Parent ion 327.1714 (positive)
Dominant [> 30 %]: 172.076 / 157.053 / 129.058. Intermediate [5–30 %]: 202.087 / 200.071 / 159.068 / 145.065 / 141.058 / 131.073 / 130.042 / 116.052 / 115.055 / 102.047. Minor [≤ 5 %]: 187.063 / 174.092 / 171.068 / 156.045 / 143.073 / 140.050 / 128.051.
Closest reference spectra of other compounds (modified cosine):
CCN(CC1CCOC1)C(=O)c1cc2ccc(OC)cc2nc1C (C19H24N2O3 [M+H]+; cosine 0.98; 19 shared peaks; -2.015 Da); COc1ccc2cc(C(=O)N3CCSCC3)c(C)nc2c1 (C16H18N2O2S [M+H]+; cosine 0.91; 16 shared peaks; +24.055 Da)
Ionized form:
[M+H]+
Which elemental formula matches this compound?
C19H22N2O3
Can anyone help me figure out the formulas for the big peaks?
172.076 C11H10NO+, 157.053 C10H7NO+, 129.058 C9H7N+
Please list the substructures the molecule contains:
amide, methoxy, benzene ring, pyridine, pyrrolidine
Compound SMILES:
COc1ccc2cc(C(=O)N3CCC4(CCOC4)C3)c(C)nc2c1
Instrument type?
Bruker timsTOF Pro 2
Which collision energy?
60 eV
CCS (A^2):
183.1
